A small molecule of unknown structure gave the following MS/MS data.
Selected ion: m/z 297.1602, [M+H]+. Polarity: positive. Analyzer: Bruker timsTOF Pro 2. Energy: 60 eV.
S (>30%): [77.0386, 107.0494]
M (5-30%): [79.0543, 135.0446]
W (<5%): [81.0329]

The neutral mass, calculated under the [M+H]+ assumption, is 297.1602 - 1.0073 = 296.1529 Da.
formula_candidates=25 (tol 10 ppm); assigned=C18H20N2O2; error=+1.5 ppm; rdbe=10
Subformula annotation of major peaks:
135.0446 C8H7O2+, loss of C10H14N2
107.0494 C7H7O+, loss of C11H14N2O
79.0543 C6H7+, loss of C12H14N2O2
77.0386 C6H5+, loss of C12H16N2O2; phenyl
These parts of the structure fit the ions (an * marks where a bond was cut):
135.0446 *C(=O)c1cc(C)cc(O)c1
107.0494 *c1cc(C)cc(O)c1
79.0543 *c1ccccc1
77.0386 *c1ccccc1
Verdict: Cc1cc(O)cc(C(=O)N2CCN(c3ccccc3)CC2)c1 (formula C18H20N2O2).
